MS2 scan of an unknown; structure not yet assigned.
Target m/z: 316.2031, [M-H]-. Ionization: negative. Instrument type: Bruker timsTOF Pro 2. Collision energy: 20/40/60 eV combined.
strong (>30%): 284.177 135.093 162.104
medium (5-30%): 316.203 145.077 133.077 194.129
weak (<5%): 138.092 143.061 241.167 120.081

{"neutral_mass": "317.2103", "precursor_ion": "C18H26N3O2-", "fragments": "284.177 C17H22N3O-; 194.129 C10H16N3O-; 162.104 C9H12N3-; 145.077 C9H9N2-; 135.093 C8H11N2-; 133.077 C8H9N2-", "neutral_losses": "CH4O (methanol) to 284.177", "formula": "C18H27N3O2", "rdbe": "7", "groups": "amide; methoxy; pyrrolidine; imidazole", "name": "2-cyclopentylidene-1-[(2S,4R)-2-(4,5-dimethyl-1H-imidazol-2-yl)-4-methoxypyrrolidin-1-yl]propan-1-one", "smiles": "COC1CC(c2nc(C)c(C)[nH]2)N(C(=O)C(C)=C2CCCC2)C1"}
